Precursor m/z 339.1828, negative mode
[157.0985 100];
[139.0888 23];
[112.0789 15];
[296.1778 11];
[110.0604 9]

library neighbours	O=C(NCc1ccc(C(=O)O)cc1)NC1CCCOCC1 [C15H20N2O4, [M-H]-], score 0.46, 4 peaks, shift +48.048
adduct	[M-H]-
neutral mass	340.1899
formula	C19H24N4O2
rdbe	10
smiles	O=C(NCc1ccc(Nc2ccncc2)cc1)NCC1CCOCC1
name	3-[(oxan-4-yl)methyl]-1-({4-[(pyridin-4-yl)amino]phenyl}methyl)urea
instrument	Bruker timsTOF Pro 2
collision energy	40 eV
ccs	185.9
